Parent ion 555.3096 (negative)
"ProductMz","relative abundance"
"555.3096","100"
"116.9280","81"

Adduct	[M+Cl]-
Formula	C30H48O7
Instrument	Orbitrap ID-X
Collision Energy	NCE 20/30/60 merged
